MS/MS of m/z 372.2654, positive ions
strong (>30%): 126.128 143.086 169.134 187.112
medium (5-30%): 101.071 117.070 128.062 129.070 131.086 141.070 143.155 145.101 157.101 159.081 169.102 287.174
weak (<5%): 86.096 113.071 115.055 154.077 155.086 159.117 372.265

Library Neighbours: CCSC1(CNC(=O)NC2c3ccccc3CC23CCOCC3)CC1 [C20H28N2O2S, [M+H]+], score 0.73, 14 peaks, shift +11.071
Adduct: [M+H]+
Neutral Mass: 371.2573
Formula: C22H33N3O2
Fragments: 169.134 C9H17N2O+, 143.086 C11H11+, 126.128 C8H16N+
Smiles: CC(CN1CCCCC1)NC(=O)NC1c2ccccc2CC12CCOCC2
Instrument: Bruker timsTOF Pro 2
Collision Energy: 40 eV
Ccs: 194.2
